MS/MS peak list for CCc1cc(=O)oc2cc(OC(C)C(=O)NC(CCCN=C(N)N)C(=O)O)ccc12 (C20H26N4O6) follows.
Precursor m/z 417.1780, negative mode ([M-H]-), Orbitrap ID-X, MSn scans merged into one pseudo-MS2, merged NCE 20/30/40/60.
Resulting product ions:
**tall [over 30%]** 189.055
**medium [5 to 30%]** 133.029 [C8H5O2-] 145.029 [C9H5O2-] 146.037 174.031
**short [up to 5%]** 145.065 [C10H9O-] 259.144 417.176
